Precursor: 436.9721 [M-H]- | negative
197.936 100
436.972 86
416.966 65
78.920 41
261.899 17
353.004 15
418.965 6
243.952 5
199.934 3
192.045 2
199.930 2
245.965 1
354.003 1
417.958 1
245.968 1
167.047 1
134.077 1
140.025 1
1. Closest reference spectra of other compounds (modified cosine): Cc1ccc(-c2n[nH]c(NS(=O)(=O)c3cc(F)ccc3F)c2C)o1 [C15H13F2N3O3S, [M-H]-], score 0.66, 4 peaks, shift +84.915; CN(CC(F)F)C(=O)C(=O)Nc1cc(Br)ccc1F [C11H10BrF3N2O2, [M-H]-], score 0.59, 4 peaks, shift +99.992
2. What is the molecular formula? C16H12BrFN4O3S
3. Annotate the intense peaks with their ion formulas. 416.966 C16H10BrN4O3S-, 261.899 C7H2BrFNO2S-, 197.936 C7H2BrFN-, 78.920 Br-
4. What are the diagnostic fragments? 78.920 = bromide
5. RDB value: 12
6. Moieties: nitrile, sulfonamide, benzene ring, furan, pyrazole, aryl fluoride, aryl bromide
7. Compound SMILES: Cc1ccc(-c2n[nH]c(NS(=O)(=O)c3cc(Br)c(C#N)cc3F)c2C)o1
8. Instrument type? Bruker timsTOF Pro 2
9. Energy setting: stepped 20/40/60 eV
10. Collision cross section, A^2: 189.8
